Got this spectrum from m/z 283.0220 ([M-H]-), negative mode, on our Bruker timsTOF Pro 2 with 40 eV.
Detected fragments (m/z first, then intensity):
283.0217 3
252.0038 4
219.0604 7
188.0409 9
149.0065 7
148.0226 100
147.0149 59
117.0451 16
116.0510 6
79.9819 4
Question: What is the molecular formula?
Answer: C11H12N2O3S2
Question: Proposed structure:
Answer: COCc1nc(-c2ccc(S(N)(=O)=O)cc2)cs1
Question: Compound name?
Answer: 4-[2-(methoxymethyl)-1,3-thiazol-4-yl]benzene-1-sulfonamide
